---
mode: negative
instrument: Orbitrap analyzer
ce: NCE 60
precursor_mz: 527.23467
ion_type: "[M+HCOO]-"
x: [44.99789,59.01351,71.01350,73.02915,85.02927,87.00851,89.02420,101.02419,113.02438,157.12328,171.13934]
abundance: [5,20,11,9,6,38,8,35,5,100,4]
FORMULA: C21H38O12
SMILES: CC(C)CCCCCC(=O)OCC1OC(OC2OC(CO)C(O)C(O)C2O)C(O)C(O)C1O
